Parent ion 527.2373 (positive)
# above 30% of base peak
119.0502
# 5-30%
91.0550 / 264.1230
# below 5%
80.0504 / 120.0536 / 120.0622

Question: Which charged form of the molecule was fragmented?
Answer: [2M+H]+
Question: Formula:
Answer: C14H17NO4
Question: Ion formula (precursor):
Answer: C28H35N2O8+
Question: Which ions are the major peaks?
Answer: 264.1230 C14H18NO4+, 119.0502 C8H7O+, 91.0550 C7H7+
Question: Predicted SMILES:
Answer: Cc1ccccc1C(=O)N1CCC(O)(C(=O)O)CC1
Question: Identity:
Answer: 4-hydroxy-1-(2-methylbenzoyl)piperidine-4-carboxylic acid
Question: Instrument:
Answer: Bruker timsTOF Pro 2
Question: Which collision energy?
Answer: 60 eV
Question: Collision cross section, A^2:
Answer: 229.1
